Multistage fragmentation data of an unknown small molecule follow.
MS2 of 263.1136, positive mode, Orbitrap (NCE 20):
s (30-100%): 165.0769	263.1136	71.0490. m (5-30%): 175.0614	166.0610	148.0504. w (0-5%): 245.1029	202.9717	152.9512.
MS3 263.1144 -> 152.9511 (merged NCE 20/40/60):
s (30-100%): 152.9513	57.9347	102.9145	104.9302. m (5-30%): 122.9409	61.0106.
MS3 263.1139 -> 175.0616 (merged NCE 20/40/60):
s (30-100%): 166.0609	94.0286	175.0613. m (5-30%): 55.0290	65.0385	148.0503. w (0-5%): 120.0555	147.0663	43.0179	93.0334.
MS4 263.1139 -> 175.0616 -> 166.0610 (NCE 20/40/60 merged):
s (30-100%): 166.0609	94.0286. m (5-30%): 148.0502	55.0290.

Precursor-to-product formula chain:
C12H15N4O3+ -(C4H8O2)-> C8H7N4O+
{"adduct": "[M+H]+", "formula": "C12H14N4O3", "smiles": "C(NC(=O)C1CCCO1)c1nc(-c2ccco2)n[nH]1"}
